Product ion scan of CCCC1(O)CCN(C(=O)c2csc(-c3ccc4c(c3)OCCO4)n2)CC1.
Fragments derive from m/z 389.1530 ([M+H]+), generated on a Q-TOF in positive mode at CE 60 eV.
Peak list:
peak_mz	Int. [%]
264.033	4.5
246.023	56.4
218.028	65.7
186.056	2.4
174.056	100.0
167.017	62.0
161.048	40.4
148.040	3.6
146.061	3.4
146.024	2.7
Ion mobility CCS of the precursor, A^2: 198.4
